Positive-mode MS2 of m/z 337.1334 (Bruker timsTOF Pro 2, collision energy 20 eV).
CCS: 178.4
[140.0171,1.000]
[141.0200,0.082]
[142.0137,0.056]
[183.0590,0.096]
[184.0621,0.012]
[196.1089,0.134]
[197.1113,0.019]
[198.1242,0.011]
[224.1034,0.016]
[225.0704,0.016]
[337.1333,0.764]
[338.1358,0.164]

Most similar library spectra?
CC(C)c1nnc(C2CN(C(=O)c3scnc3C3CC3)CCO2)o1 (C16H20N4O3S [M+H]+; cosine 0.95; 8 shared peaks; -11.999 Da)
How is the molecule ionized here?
[M+H]+
Monoisotopic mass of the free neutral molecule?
336.1256
Formula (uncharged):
C15H20N4O3S
Does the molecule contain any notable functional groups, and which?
amide, morpholine, thiazole
Which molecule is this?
4-(4-ethyl-1,3-thiazole-5-carbonyl)-2-[5-(propan-2-yl)-1,3,4-oxadiazol-2-yl]morpholine
Structural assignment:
n1nc(C2CN(C(=O)c3scnc3CC)CCO2)oc1C(C)C
